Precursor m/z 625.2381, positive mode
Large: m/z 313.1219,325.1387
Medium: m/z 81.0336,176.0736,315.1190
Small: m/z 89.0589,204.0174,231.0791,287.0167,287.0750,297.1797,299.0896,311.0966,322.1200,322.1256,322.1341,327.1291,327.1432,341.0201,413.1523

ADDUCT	[2M+H]+
FORMULA	C14H20N2O4S
FRAGMENTS	313.1219 C14H21N2O4S+; 176.0736 C7H14NO2S+; 81.0336 C5H5O+
SMILES	CC1CC1C(=O)N1CC(CS(=O)(=O)NCc2ccco2)C1
INSTRUMENT	Bruker timsTOF Pro 2
COLLISION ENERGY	40 eV
CCS	230.4
